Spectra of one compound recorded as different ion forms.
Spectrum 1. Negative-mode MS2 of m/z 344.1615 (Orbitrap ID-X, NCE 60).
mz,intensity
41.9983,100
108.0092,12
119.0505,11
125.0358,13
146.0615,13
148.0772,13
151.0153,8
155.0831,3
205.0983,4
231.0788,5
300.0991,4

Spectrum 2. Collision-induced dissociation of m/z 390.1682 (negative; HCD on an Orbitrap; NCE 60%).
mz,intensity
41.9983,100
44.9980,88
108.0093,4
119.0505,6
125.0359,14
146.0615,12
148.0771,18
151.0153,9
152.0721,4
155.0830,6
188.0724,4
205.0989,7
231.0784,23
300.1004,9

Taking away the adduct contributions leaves 345.1688 from 344.1615 as [M-H]-; 345.1700 from 390.1682 as [M+HCOO]-.
Q: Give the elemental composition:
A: C18H23N3O4
Q: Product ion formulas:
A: from the [M-H]- precursor, 148.0772 C9H10NO-; 146.0615 C9H8NO-; 125.0358 C5H5N2O2-; 108.0092 C5H2NO2-; 41.9983 CNO-
Q: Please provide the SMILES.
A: CCC1(CC)NC(=O)N(CC(=O)N2CCc3ccc(O)cc3C2)C1=O
